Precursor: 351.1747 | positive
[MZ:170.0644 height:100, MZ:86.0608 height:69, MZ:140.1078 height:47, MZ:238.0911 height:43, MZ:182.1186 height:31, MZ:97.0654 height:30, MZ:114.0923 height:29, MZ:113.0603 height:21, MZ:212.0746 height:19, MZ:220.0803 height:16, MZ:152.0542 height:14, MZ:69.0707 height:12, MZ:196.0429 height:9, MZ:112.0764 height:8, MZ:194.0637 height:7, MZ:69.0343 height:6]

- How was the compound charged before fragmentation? [M+H]+
- What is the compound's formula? C18H26N2O3S
- Identify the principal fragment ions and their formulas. 238.0911 C12H16NO2S+, 182.1186 C10H16NO2+, 170.0644 C8H12NOS+, 140.1078 C8H14NO+, 114.0923 C6H12NO+, 113.0603 C6H9O2+, 97.0654 C6H9O+, 86.0608 C4H8NO+
- Suggested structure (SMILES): s1cccc1C1CN(C(=O)CC(C)NC(=O)C2CCCC2)CCO1
- Which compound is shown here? N-{4-oxo-4-[2-(thiophen-2-yl)morpholin-4-yl]butan-2-yl}cyclopentanecarboxamide
- Instrument: Bruker timsTOF Pro 2
- Which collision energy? 40 eV
- Collision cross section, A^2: 187.7
